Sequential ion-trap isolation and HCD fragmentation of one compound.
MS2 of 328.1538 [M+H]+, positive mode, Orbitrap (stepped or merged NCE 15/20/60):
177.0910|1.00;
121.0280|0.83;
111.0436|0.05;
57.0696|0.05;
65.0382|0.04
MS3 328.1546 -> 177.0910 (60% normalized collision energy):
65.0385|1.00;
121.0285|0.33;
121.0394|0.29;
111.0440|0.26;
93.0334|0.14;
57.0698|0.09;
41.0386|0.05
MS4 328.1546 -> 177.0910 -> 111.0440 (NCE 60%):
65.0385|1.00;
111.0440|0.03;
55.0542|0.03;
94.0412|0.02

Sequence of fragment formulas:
C19H22NO4+ -(C8H9NO2)-> C11H13O2+
Q: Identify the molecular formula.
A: C19H21NO4
Q: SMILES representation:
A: COC(=O)c1ccccc1NC(=O)c1ccc(OCC(C)C)cc1
